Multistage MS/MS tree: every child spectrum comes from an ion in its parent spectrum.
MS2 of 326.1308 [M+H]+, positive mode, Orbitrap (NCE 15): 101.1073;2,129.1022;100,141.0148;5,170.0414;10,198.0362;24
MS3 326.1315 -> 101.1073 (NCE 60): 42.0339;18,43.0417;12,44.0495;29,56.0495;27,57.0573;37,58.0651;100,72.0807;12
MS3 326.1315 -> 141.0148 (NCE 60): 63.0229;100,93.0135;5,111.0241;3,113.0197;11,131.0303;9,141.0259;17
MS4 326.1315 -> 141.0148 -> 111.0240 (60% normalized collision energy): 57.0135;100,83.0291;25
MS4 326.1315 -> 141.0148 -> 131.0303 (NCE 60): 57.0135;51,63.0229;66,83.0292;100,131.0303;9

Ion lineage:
C15H18F2N3O3+ -(C10H5F2NO3)-> C5H13N2+
C15H18F2N3O3+ -(C8H15N3O2)-> C7H3F2O+
FORMULA: C15H17F2N3O3
SMILES: CC1CN(C(=O)CNC(=O)c2ccc(F)cc2F)CC(=O)N1C
